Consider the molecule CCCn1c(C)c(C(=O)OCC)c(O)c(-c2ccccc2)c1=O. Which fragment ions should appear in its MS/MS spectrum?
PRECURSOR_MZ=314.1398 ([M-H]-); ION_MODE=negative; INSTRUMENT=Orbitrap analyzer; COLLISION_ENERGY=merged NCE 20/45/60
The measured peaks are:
314.1405:100 117.0338:14 270.1495:12 198.1277:10 242.1180:8 124.0759:6 196.1121:5 95.0369:4
